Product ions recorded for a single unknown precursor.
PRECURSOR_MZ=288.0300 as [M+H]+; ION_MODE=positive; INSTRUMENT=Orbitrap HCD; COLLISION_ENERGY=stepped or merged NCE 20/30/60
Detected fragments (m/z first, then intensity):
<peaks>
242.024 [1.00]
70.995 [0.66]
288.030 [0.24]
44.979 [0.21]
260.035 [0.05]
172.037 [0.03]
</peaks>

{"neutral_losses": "CO (carbon monoxide) to 260.035; CH2O2 (formic acid (or H2O + CO)) to 242.024", "formula": "C12H8F3NO2S", "smiles": "O=C(O)Cc1csc(-c2cccc(C(F)(F)F)c2)n1"}
